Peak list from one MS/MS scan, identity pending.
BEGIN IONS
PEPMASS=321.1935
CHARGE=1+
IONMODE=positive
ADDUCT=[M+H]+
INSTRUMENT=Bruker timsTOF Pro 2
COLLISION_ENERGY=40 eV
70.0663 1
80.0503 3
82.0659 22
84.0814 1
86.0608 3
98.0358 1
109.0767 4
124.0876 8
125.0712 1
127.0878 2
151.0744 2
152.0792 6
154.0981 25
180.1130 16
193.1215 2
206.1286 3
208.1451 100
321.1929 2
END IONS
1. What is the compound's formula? C16H24N4O3
2. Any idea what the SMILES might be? CC(C)(C)c1nc(N2CCC(N3C(=O)CCCC3=O)CC2)no1
